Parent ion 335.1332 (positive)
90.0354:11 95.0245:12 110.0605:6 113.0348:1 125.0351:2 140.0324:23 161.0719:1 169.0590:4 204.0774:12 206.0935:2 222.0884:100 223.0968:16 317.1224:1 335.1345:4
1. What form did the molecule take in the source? [M+H]+
2. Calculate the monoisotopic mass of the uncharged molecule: 334.1253
3. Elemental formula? C13H17F3N4O3
4. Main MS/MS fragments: 222.0884 C10H12N3O3+; 169.0590 C5H8F3N2O+; 140.0324 C4H5F3NO+; 110.0605 C6H8NO+; 95.0245 C4H3N2O+
5. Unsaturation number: 6
6. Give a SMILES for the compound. CN(CC(F)(F)F)C(=O)N1CCC(n2ccc(C(=O)O)n2)CC1
7. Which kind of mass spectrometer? Bruker timsTOF Pro 2
8. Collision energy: stepped 20/40/60 eV
9. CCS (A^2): 163.5
